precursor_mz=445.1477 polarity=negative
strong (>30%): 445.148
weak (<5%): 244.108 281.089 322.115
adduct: [M-H]-
neutral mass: 446.1566
candidate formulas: C11H23F5N6O7 (+0.3 ppm), C18H28FN4O4PS (-0.7 ppm), C13H28Cl2N8O5 (-2.2 ppm), C22H21F3N4O3 (-3.6 ppm); 123 CHNOPSFCl formulas within 5 ppm
formula: C22H21F3N4O3
groups: amide, benzene ring, piperidine, furan, pyrazole, trifluoromethyl
smiles: O=C(NCc1ccco1)c1cc(C2CCN(C(=O)c3cccc(C(F)(F)F)c3)CC2)[nH]n1
instrument: Orbitrap ID-X
collision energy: NCE 20%
